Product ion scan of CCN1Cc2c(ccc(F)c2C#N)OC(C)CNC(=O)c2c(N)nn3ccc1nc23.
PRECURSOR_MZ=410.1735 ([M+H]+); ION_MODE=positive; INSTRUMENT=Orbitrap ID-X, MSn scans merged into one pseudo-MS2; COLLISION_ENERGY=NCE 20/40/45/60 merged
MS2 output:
mz=204.088 int=100
mz=84.056 int=43
mz=410.174 int=33
mz=222.099 int=20
mz=52.018 int=13
mz=112.087 int=13
mz=206.104 int=10
mz=353.116 int=9
mz=93.008 int=7
mz=176.057 int=6
mz=149.082 int=5
mz=371.126 int=5
